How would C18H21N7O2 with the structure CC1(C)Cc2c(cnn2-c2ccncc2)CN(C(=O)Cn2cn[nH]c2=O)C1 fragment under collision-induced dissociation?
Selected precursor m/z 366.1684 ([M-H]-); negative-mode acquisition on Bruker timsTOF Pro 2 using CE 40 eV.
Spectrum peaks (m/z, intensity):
{"peaks": [[68.025, 3], [93.046, 3], [96.021, 88], [124.015, 100], [188.119, 2], [212.119, 3], [241.147, 5]]}
